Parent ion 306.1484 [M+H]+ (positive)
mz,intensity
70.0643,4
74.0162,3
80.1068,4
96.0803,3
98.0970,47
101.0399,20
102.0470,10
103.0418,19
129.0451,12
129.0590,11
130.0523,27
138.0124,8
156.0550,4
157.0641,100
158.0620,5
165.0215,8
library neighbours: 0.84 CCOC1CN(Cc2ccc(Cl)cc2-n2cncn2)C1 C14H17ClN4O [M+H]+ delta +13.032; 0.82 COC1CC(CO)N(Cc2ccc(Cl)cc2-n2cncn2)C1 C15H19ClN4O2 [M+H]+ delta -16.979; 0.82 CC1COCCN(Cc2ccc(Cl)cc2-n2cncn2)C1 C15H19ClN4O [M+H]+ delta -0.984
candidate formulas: C12H23N3O4S (+0.6 ppm), C15H20ClN5 (+1.3 ppm), C12H21ClFN5O (-2.4 ppm), C7H18F3N7O3 (-3.9 ppm), C8H22F2N5O3P (-5.6 ppm); 29 CHNOPSFCl formulas within 10 ppm
formula: C15H20ClN5
precursor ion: C15H21ClN5+
fragments: 157.0641 C9H7N3+, 103.0418 C7H5N+, 98.0970 C6H12N+
groups: secondary amine, benzene ring, piperidine, aryl chloride
smiles: CC1CC(NCc2ccc(Cl)cc2-n2cncn2)CCN1
name: N-{[4-chloro-2-(1H-1,2,4-triazol-1-yl)phenyl]methyl}-2-methylpiperidin-4-amine
instrument: Bruker timsTOF Pro 2
collision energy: 60 eV
ccs: 172.1
